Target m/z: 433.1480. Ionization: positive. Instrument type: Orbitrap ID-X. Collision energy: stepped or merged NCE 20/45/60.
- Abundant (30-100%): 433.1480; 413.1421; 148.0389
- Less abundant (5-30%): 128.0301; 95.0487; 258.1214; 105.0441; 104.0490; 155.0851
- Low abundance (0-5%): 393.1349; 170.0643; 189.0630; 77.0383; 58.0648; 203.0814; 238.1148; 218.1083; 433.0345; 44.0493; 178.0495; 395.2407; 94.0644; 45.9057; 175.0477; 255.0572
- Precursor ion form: [M+H]+
- Determine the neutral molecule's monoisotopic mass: 432.1409
- Precursor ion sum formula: C21H20F3N4O3+
- What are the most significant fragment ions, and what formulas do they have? 413.1421 C21H19F2N4O3+, 148.0389 C8H6NO2+, 128.0301 C6H4F2N+
- Peak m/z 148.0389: C8H6NO2+
- What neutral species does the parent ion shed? FH (hydrogen fluoride) to 413.1421
- What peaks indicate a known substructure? 77.0383 = phenyl
- Molecular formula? C21H19F3N4O3
- Degree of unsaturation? 13
- Functional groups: amide; aniline nitrogen; benzene ring; pyridine; pyrrolidine; trifluoromethyl
- Structural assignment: O=C(Cn1c(=O)oc2ccccc21)N1CC2CN(c3ccc(C(F)(F)F)cn3)CC2C1
